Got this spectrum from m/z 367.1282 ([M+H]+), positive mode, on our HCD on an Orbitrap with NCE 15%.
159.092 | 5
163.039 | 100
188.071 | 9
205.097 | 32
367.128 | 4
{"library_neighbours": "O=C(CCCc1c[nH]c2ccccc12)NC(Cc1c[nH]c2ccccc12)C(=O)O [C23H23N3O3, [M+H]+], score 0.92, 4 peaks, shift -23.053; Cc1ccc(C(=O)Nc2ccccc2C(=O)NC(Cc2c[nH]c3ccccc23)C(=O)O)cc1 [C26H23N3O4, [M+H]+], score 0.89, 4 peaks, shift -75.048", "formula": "C20H18N2O5", "fragments": "205.097 C11H13N2O2+; 188.071 C11H10NO2+; 163.039 C9H7O3+; 159.092 C10H11N2+", "rdbe": "13", "name": "N-Caffeoyltryptophan", "smiles": "O=C(C=Cc1ccc(O)c(O)c1)NC(Cc1c[nH]c2ccccc12)C(=O)O", "main_family": "Rubiaceae"}
